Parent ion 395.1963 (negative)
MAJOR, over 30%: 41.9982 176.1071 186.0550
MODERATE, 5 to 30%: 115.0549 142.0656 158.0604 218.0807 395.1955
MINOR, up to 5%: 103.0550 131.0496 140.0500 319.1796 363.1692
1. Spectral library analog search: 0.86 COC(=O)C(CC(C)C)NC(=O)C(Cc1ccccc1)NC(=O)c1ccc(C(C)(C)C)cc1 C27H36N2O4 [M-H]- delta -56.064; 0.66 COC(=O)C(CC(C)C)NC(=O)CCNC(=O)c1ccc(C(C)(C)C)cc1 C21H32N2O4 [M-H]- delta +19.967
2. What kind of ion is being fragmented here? [M-H]-
3. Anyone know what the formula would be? C23H28N2O4
4. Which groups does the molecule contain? ester; amide; methoxy; benzene ring
5. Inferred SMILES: COC(=O)CNC(=O)C(Cc1ccccc1)NC(=O)c1ccc(C(C)(C)C)cc1
6. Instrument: Orbitrap ID-X, MSn scans merged into one pseudo-MS2
7. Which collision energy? merged NCE 20/30/40/60
